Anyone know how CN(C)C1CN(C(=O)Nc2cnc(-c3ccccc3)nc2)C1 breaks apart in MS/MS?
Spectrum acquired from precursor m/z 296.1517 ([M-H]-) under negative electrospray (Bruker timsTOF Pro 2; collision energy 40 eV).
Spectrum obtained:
Strong (above 30% of base peak): 196.052
Medium (5-30%): 141.048,170.072,195.066,198.068,225.082
Weak (below 5%): 143.063,155.060,168.057,171.056,226.082,296.149
CCS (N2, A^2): 179.8
